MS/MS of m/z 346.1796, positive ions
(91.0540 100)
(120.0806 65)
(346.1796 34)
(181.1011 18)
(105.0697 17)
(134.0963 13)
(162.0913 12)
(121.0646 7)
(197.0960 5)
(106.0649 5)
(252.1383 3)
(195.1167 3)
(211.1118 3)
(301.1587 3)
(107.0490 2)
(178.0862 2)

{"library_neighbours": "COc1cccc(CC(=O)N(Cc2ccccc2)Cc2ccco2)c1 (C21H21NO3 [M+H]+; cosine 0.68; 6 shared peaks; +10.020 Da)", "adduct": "[M+H]+", "neutral_mass": "345.1729", "formula": "C23H23NO2", "fragments": "181.1011 C14H13+; 134.0963 C9H12N+; 120.0806 C8H10N+; 105.0697 C8H9+; 91.0540 C7H7+", "rdbe": "13", "groups": "amide, benzene ring", "smiles": "CC(Oc1ccccc1)C(=O)N(Cc1ccccc1)Cc1ccccc1", "instrument": "Orbitrap ID-X", "collision_energy": "20% (normalized)"}
